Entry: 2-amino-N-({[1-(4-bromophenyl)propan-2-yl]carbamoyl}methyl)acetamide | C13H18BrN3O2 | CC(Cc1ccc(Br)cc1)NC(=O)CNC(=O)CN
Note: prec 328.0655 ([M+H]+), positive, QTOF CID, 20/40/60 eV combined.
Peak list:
168.965 100 C7H6Br+
196.996 57 C9H10Br+
214.023 44 C9H13BrN+
271.044 61 C11H16BrN2O+
